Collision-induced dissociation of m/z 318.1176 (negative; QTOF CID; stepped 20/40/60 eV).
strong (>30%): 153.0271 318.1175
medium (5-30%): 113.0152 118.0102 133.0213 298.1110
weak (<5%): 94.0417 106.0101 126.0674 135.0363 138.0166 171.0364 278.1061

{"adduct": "[M-H]-", "neutral_mass": "319.1245", "candidate_formulas": "C15H15F2N5O (+1.3 ppm), C8H23FN5O3PS (+1.7 ppm), C9H20ClF2N5O3 (+8.2 ppm); 42 CHNOPSFCl formulas within 10 ppm", "formula": "C15H15F2N5O", "fragments": "298.1110 C15H13FN5O-, 153.0271 C7H3F2N2-, 133.0213 C7H2FN2-", "smiles": "COCc1nc2n(n1)CC(Nc1c(F)cc(C#N)cc1F)CC2", "name": "3,5-difluoro-4-{[2-(methoxymethyl)-5H,6H,7H,8H-[1,2,4]triazolo[1,5-a]pyridin-6-yl]amino}benzonitrile"}
